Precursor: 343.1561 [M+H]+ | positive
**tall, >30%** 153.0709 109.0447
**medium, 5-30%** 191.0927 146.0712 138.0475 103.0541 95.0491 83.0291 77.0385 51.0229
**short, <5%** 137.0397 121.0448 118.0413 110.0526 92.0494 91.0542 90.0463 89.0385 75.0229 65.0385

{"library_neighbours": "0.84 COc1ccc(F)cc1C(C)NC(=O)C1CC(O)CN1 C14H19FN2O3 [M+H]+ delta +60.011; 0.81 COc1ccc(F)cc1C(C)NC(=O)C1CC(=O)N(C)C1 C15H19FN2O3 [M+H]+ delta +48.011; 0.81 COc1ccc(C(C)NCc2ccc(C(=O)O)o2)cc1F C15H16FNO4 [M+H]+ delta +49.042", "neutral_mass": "342.1492", "candidate_formulas": "C10H23FN6O4S (+0.8 ppm), C18H19FN4O2 (-1.1 ppm), C13H19F5N4O (+2.7 ppm), C17H26O5S (-3.7 ppm), C11H24F2N6S2 (+4.8 ppm); 29 CHNOPSFCl formulas within 5 ppm", "formula": "C18H19FN4O2", "groups": "amide; methoxy; benzene ring; pyridine; pyrazole; aryl fluoride", "smiles": "COc1ccc(C(C)NC(=O)Cn2nc(C)c3cccnc32)cc1F", "instrument": "Orbitrap ID-X, MSn scans merged into one pseudo-MS2", "collision_energy": "stepped or merged NCE 15/20/40/60"}
